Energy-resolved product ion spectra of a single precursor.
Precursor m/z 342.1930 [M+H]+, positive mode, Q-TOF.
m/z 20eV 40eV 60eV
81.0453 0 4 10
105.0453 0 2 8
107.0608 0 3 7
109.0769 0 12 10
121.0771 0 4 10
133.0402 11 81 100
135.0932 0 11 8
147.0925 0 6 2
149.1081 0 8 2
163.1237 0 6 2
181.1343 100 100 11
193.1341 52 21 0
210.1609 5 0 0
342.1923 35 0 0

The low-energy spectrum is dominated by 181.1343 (C10H17N2O+), the high-energy spectrum by 133.0402 (C7H5N2O+).
Fragments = 193.1341 C11H17N2O+; 181.1343 C10H17N2O+; 135.0932 C8H11N2+; 133.0402 C7H5N2O+; 121.0771 C7H9N2+; 109.0769 C6H9N2+; 81.0453 C4H5N2+
Formula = C18H23N5O2
Smiles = CCn1nccc1C1OCCCC1CNC(=O)c1cc(C#N)[nH]c1C
